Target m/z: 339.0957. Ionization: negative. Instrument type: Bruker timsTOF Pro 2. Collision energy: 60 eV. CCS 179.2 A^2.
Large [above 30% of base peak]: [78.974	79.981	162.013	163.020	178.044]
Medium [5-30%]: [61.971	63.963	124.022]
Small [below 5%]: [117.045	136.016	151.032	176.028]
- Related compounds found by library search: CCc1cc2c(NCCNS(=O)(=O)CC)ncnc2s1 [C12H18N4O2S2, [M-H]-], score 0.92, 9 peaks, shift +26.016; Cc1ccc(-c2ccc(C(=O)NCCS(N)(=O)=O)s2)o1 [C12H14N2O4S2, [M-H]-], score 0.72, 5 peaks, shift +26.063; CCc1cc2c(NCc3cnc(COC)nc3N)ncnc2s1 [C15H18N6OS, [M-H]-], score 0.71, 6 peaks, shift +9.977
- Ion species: [M-H]-
- Neutral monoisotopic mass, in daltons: 340.1028
- Composition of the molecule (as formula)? C14H20N4O2S2
- Annotated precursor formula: C14H19N4O2S2-
- Best-matching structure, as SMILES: C1C(CS(N)(=O)=O)CCC1Nc1ncnc2sc(CC)cc12
